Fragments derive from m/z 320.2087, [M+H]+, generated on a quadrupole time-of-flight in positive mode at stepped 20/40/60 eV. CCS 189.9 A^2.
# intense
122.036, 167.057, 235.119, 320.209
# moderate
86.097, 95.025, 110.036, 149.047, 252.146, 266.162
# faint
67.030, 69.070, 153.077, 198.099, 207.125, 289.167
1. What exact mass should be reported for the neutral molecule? 319.2008
2. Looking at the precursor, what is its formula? C16H26N5O2+
3. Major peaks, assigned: 235.119 C11H15N4O2+; 167.057 C6H7N4O2+; 149.047 C6H5N4O+; 122.036 C5H4N3O+; 86.097 C5H12N+
4. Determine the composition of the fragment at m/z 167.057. C6H7N4O2+
5. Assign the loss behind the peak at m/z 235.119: C5H11N
6. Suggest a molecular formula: C16H25N5O2
7. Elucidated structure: CN(C(=O)Nc1cnn(CC(=O)NC2CCCC2)c1)C1CCC1
